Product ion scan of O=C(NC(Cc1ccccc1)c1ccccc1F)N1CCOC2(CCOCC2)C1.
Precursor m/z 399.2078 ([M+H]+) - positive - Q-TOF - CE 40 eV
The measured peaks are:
{"msms": [[79.0553,3],[97.0658,39],[103.0552,6],[121.0458,15],[128.1079,5],[140.1078,6],[147.0812,3],[158.1185,72],[178.0783,7],[179.0864,37],[183.0613,5],[183.1138,3],[184.0692,17],[197.0767,6],[199.0923,100],[201.1244,5]]}
Ion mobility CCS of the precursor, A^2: 192.2
